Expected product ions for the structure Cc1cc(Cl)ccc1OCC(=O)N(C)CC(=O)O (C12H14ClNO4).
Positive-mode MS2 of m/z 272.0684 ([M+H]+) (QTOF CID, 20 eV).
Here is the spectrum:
74.061 20 C3H8NO+
90.055 12 C3H8NO2+
102.056 100 C4H8NO2+
113.047 11 C5H7NO2+
125.015 4 C7H6Cl+
131.059 7 C5H9NO3+
155.026 89 C8H8ClO+
198.068 31 C10H13ClNO+
226.063 13 C11H13ClNO2+
272.069 18 C12H15ClNO4+
